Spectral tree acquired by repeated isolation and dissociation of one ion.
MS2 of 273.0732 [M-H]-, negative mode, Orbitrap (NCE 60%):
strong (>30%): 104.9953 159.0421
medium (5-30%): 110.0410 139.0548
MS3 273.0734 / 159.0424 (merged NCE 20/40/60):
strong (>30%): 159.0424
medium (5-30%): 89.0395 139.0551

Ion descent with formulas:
C13H12F3O3-, minus C5H6O3 gives C8H6F3-
FORMULA: C13H13F3O3
SMILES: O=C(O)C1(Cc2ccc(C(F)(F)F)cc2)CCOC1
NAME: 3-{[4-(trifluoromethyl)phenyl]methyl}oxolane-3-carboxylic acid
